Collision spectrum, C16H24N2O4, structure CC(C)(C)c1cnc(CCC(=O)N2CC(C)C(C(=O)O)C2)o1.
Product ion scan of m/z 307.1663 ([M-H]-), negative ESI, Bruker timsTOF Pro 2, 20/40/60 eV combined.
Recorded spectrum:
66.0348 <4> [C4H4N-]
128.0720 <45> [C6H10NO2-]
134.0978 <15> [C9H12N-]
150.0915 <2> [C9H12NO-]
152.1086 <31> [C9H14NO-]
195.1144 <27> [C10H15N2O2-]
263.1774 <27> [C15H23N2O2-]
307.1674 <100> [C16H23N2O4-]
